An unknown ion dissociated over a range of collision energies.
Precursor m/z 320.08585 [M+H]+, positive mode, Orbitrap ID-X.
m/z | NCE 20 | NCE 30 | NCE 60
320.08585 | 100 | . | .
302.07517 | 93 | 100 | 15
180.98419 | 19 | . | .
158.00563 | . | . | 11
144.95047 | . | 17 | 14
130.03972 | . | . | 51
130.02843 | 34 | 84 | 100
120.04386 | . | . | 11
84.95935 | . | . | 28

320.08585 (C18H14N3OS+) rules the low-energy spectrum, and 130.02843 (C8H4NO+) rules the high-energy one.
Give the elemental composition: C18H13N3OS. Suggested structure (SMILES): c1ccc(C(=O)Nc2ccccc2-c2csc(C)n2)cc1C#N.
